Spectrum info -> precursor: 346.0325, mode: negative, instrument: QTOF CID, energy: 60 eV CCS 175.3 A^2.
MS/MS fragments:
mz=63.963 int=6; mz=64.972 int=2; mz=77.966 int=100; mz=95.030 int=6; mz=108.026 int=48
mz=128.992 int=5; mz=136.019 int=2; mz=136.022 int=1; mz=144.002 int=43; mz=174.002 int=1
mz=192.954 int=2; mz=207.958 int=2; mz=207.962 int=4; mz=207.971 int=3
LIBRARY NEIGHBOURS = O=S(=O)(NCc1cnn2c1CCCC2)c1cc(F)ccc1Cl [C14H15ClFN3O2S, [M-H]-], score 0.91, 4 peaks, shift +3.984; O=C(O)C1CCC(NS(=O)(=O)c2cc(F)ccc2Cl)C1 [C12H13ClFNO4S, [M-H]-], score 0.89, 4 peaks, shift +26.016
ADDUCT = [M-H]-
CANDIDATE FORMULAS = C14H15ClFNO4S (+1.0 ppm), C15H5N7O4 (-1.5 ppm), C18H6F5NO (+8.1 ppm), C10H19FNO5PS2 (-8.2 ppm), C11H14F4NO3PS (+8.5 ppm); 110 CHNOPSFCl formulas within 10 ppm
FORMULA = C14H15ClFNO4S
RDBE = 7
GROUPS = carboxylic acid; sulfonamide; benzene ring; piperidine; aryl fluoride; aryl chloride
SMILES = O=C(O)C1CC12CCN(S(=O)(=O)c1cc(F)ccc1Cl)CC2
